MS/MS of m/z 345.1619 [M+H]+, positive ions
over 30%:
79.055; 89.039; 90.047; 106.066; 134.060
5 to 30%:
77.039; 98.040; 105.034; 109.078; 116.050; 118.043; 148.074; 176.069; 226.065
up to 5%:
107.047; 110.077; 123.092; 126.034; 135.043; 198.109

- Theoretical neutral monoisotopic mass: 344.1536
- What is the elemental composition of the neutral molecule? C19H21FN2O3
- SMILES: CC(=O)NCc1ccc(C(=O)Nc2cc(F)ccc2OC(C)C)cc1
- Instrument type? Bruker timsTOF Pro 2
- Energy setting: 60 eV
- CCS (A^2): 186.1
